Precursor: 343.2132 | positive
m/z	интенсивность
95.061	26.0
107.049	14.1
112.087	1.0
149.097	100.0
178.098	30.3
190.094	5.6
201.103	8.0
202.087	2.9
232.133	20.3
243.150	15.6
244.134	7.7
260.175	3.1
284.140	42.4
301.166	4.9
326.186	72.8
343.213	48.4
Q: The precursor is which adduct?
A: [M+H]+
Q: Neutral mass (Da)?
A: 342.2056
Q: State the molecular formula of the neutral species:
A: C19H26N4O2
Q: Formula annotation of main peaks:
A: 326.186 C19H24N3O2+; 284.140 C16H18N3O2+; 243.150 C15H19N2O+; 232.133 C14H18NO2+; 178.098 C9H12N3O+; 149.097 C10H13O+; 107.049 C7H7O+; 95.061 C5H7N2+
Q: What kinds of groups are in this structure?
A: lactam; secondary amine; benzene ring; pyrazole
Q: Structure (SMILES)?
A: CC(C)Oc1cccc(CNC2CCC(=O)NC2c2ccnn2C)c1
Q: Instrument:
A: Bruker timsTOF Pro 2
Q: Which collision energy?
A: 20 eV
Q: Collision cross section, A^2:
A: 178.7
